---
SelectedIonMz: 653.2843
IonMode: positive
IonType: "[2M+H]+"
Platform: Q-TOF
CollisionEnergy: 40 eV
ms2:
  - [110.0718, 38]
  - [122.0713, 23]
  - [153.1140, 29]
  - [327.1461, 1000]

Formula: C17H18N4O3. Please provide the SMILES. CN(Cc1nnc2n1CCC2)C(=O)C1Cc2ccccc2C(=O)O1.
